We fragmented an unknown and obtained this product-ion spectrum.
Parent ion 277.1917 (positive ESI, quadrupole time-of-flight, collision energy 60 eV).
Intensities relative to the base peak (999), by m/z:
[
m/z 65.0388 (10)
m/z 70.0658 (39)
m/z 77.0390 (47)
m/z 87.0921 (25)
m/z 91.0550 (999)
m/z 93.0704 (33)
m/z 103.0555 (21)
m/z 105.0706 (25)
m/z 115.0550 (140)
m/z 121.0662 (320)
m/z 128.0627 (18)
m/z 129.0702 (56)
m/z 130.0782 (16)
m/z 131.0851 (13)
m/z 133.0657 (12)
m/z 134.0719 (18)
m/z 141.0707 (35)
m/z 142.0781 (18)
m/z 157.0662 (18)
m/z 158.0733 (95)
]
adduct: [M+H]+
formula: C16H24N2O2
smiles: COc1ccccc1CC(C)CC(=O)N1CCC(N)C1
